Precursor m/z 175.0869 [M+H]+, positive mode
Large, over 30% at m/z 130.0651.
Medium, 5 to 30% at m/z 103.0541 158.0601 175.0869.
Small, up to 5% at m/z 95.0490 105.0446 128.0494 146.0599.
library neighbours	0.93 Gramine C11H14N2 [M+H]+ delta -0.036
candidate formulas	C10H10N2O (+1.8 ppm), C7H11FN2O2 (-4.8 ppm)
formula	C10H10N2O
fragments	158.0601 C10H8NO+; 130.0651 C9H8N+
neutral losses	H3N (ammonia) to 158.0601, CH3NO (formamide (or NH3 + CO)) to 130.0651
class	Indoles
np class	Alkaloids / Tryptophan alkaloids / Simple indole alkaloids
name	indole-3-acetamide
smiles	NC(=O)Cc1c[nH]c2ccccc12
instrument	Orbitrap ID-X
collision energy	NCE 15/20/60 merged
